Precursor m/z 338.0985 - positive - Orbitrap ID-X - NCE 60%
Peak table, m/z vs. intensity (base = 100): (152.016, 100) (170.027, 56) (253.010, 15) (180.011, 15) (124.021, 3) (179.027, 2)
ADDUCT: [M+H]+
FRAGMENTS: 253.010 C10H9N2O2S2+, 124.021 C6H6NS+
FORMULA: C15H19N3O2S2
GROUPS: amide; thioether; thiophene; pyrimidine
SMILES: Cc1cc2c(=O)n(C)c(SCC(=O)NC3CCCC3)nc2s1
